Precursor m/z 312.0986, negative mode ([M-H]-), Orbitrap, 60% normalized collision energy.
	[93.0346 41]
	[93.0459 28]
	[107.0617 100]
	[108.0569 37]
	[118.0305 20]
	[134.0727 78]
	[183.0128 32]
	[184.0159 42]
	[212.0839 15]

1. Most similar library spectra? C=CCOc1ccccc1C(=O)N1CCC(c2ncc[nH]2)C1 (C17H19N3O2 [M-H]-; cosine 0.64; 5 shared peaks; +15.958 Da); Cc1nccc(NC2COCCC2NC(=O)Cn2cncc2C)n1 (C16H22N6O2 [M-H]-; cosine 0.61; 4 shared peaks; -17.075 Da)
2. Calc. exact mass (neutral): 313.1063
3. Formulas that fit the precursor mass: C16H15N3O4 (-1.2 ppm), C9H15N9O2S (-3.4 ppm), C9H21ClN5O3P (-3.8 ppm), C15H18F2NO2P (+5.0 ppm); 24 CHNOPSFCl formulas within 5 ppm
4. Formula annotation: C16H15N3O4
5. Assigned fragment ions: 212.0839 C12H10N3O-, 134.0727 C7H8N3-, 118.0305 C7H4NO-, 108.0569 C5H6N3-, 93.0459 C5H5N2-, 93.0346 C6H5O-
6. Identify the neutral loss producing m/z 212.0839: C4H4O3
7. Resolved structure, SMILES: Cc1cc(C(=O)N2CCOc3ccccc3C2C(=O)O)ncn1
